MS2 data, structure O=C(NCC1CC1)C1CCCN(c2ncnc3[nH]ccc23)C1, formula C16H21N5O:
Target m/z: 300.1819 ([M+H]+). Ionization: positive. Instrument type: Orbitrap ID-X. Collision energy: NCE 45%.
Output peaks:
229.1084 (100, C12H13N4O+), 201.1135 (51, C11H13N4+), 136.0505 (46), 94.0651 (15, C6H8N+), 211.0979 (14, C12H11N4+), 173.0822 (12, C9H9N4+), 67.0541 (11, C5H7+), 112.0756 (10, C6H10NO+), 55.0542 (9, C4H7+), 147.0665 (9, C7H7N4+), 166.1227 (7, C10H16NO+), 300.1820 (6, C16H22N5O+)
